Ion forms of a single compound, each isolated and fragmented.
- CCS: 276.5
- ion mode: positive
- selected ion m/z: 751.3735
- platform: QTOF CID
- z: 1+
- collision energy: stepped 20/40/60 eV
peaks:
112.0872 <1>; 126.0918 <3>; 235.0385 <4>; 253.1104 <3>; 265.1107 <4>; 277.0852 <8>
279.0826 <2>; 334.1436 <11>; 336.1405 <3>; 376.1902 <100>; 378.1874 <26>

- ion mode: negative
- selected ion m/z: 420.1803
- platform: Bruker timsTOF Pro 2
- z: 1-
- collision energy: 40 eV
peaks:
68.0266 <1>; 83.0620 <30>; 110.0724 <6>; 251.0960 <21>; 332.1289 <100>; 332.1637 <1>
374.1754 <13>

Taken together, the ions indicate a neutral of 375.1831 from 751.3735 as [2M+H]+, 375.1821 from 420.1803 as [M+HCOO]-.
Assigned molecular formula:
C19H26ClN5O
Which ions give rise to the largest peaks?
from the [2M+H]+ precursor, 376.1902 C19H27ClN5O+, 334.1436 C16H21ClN5O+, 277.0852 C13H14ClN4O+, 265.1107 C14H18ClN2O+, 235.0385 C10H8ClN4O+
Assigned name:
3-chloro-4-(2-methylpiperidine-1-carbonyl)-N-{[1-(propan-2-yl)-1H-1,2,4-triazol-5-yl]methyl}aniline
What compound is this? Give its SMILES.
CC(C)n1ncnc1CNc1ccc(C(=O)N2CCCCC2C)c(Cl)c1
